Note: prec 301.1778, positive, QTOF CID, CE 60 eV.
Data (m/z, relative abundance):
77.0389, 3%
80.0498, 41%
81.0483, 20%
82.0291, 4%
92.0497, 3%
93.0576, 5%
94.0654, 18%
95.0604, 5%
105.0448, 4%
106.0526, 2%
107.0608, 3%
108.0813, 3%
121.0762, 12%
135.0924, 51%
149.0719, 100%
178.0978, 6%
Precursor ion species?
[M+H]+
Molecular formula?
C15H20N6O
Elucidated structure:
Cn1nc(C(=O)N2CCCC(n3ccnn3)C2)cc1C1CC1
